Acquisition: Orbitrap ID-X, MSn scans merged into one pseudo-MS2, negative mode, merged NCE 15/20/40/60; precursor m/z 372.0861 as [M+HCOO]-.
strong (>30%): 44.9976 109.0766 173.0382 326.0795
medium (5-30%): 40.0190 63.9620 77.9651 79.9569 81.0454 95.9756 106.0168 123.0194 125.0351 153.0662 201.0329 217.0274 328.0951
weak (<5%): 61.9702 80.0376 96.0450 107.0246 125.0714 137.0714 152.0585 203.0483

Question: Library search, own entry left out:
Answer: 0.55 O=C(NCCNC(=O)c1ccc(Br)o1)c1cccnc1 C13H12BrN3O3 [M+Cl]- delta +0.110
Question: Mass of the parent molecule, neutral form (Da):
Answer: 327.0889
Question: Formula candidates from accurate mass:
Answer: C16H14ClN5O (-2.4 ppm), C13H17N3O5S (-3.0 ppm), C11H11F2N7O3 (-3.8 ppm); 35 CHNOPSFCl formulas within 5 ppm
Question: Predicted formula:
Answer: C13H17N3O5S
Question: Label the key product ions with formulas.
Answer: 326.0795 C13H16N3O5S-; 173.0382 C6H9N2O2S-; 153.0662 C7H9N2O2-; 109.0766 C6H9N2-; 44.9976 CHO2-
Question: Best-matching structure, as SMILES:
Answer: CCN1C=C(C(=O)OCc2c(C)noc2C)C(C)=NS1(=O)=O
Question: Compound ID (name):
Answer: (3,5-DIMETHYL-4-ISOXAZOLYL)METHYL 2-ETHYL-5-METHYL-2H-1,2,6-THIADIAZINE-4-CARBOXYLATE 1,1-DIOXIDE
